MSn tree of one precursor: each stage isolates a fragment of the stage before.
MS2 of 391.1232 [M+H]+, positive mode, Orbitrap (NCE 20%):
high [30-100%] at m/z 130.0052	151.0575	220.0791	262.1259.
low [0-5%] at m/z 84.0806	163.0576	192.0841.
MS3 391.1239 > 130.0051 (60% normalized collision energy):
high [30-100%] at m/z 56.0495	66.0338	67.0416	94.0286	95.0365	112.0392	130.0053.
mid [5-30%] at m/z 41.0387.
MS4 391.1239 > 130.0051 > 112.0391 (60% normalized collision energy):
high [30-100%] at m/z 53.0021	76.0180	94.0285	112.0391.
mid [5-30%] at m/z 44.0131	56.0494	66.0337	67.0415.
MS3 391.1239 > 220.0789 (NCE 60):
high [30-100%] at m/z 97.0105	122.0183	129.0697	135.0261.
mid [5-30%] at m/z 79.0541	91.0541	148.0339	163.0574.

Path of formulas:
C20H24ClN2O2S+ -(C15H19NOS)-> C5H5ClNO+
C20H24ClN2O2S+ -(C8H10ClNO)-> C12H14NOS+
Formula	C20H23ClN2O2S
Smiles	c1cncc(Cl)c1OC1CCN(C(=O)C2(c3cccs3)CCCC2)CC1
